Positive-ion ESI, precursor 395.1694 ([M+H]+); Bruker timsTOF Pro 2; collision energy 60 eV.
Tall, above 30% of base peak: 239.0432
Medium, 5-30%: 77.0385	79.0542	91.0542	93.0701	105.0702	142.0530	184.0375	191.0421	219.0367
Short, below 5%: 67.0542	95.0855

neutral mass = 394.1617
candidate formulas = C19H21F3N4O2 (+1.2 ppm), C16H22N6O6 (+5.2 ppm), C14H24F2N6O3S (+5.7 ppm); 118 CHNOPSFCl formulas within 10 ppm
formula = C19H21F3N4O2
fragments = 239.0432 C11H6F3N2O+, 219.0367 C11H5F2N2O+, 191.0421 C10H5F2N2+, 142.0530 C9H6N2+, 105.0702 C8H9+, 93.0701 C7H9+, 91.0542 C7H7+, 77.0385 C6H5+
groups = amide; primary amine; benzene ring; pyrazole; trifluoromethyl
smiles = NC1CC(NC(=O)c2cc(C(F)(F)F)n(-c3ccccc3)n2)C12CCOCC2
name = N-{3-amino-7-oxaspiro[3.5]nonan-1-yl}-1-phenyl-5-(trifluoromethyl)-1H-pyrazole-3-carboxamide
